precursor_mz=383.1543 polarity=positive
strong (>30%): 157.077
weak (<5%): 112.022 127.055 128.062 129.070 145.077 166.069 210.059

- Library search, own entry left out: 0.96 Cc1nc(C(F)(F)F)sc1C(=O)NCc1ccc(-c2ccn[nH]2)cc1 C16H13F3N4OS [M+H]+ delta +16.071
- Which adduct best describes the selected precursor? [M+H]+
- Determine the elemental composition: C20H22N4O2S
- Which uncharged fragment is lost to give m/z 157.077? C10H14N2O2S
- Structure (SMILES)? Cc1nc(C2CCCOC2)sc1C(=O)NCc1ccc(-c2ccn[nH]2)cc1
- Instrument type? Bruker timsTOF Pro 2
- Which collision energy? 40 eV
- CCS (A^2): 202.4
